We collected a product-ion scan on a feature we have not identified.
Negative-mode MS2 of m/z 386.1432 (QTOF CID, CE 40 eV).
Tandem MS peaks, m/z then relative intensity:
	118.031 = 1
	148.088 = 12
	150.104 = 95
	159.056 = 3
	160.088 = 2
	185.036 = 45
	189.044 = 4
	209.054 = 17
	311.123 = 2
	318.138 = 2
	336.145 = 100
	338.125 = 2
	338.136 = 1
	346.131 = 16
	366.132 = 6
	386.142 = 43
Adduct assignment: [M-H]-. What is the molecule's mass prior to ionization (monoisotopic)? 387.1507. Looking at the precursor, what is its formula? C19H18F2N5O2-. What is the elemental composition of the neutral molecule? C19H19F2N5O2. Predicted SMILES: O=C(c1c[nH]nc1-c1cccc(OC(F)F)c1)N1CCC(c2ccn[nH]2)CC1. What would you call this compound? 1-{3-[3-(difluoromethoxy)phenyl]-1H-pyrazole-4-carbonyl}-4-(1H-pyrazol-5-yl)piperidine.
